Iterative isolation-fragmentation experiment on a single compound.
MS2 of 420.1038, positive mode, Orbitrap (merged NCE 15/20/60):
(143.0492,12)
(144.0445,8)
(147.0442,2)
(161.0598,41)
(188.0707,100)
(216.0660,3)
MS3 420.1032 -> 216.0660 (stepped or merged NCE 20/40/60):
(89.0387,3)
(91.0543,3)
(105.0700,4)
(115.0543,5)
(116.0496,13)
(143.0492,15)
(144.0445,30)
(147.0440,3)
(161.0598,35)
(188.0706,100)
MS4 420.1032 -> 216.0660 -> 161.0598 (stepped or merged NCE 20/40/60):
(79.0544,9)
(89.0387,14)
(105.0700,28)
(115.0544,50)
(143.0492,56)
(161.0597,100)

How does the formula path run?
C19H19FN3O5S+ -(C7H9FN2O2S)-> C12H10NO3+ -(C2HNO)-> C10H9O2+
{"adduct": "[M+H]+", "formula": "C19H18FN3O5S", "smiles": "Cc1ccc2c(c1)C(=O)N(C(C)C(=O)Nc1ccc(F)c(NS(C)(=O)=O)c1)C2=O"}
